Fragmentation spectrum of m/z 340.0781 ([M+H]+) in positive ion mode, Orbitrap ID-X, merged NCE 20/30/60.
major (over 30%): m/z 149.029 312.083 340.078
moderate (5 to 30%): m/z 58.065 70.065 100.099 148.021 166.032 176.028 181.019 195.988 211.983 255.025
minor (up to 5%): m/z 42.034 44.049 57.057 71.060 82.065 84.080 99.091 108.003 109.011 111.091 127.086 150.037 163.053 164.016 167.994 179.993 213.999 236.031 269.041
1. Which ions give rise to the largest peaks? 312.083 C13H18N3O2S2+, 255.025 C10H11N2O2S2+, 149.029 C8H7NS+, 148.021 C8H6NS+, 58.065 C3H8N+
2. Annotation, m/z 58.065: C3H8N+
3. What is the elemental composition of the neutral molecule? C14H17N3O3S2
4. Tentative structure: CCC1C(=O)NCCN1S(=O)(=O)c1ccc2nc(C)sc2c1
